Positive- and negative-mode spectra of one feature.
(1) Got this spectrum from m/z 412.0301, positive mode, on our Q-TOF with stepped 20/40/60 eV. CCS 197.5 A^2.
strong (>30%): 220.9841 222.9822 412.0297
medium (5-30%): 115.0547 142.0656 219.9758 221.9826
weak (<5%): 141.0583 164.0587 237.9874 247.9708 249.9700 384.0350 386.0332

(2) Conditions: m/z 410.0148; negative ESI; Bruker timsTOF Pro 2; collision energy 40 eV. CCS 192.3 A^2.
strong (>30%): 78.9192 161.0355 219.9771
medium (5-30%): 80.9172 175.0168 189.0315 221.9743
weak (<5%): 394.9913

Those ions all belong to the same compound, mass 411.0228 from 412.0301 as [M+H]+; 411.0221 from 410.0148 as [M-H]-.
Candidate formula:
C19H14BrN3O3
Interpreted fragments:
from the [M-H]- precursor, 219.9771 C10H7BrN-, 189.0315 C9H5N2O3-, 175.0168 C8H3N2O3-, 161.0355 C8H5N2O2-, 78.9192 Br-
Give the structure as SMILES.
Cc1cc(C(=O)Nc2ccc3c(c2)oc(=O)n3C)c2cc(Br)ccc2n1
Identify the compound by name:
6-bromo-2-methyl-N-(3-methyl-2-oxo-2,3-dihydro-1,3-benzoxazol-6-yl)quinoline-4-carboxamide
